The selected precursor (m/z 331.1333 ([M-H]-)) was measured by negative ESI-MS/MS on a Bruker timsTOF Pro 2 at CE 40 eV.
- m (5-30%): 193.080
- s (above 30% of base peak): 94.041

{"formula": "C17H21ClN4O", "fragments": "193.080 C12H14Cl-, 94.041 C4H4N3-", "groups": "amide, benzene ring, aryl chloride", "smiles": "CC(NC(=O)C1(c2cccc(Cl)c2)CCCCC1)c1nc[nH]n1"}
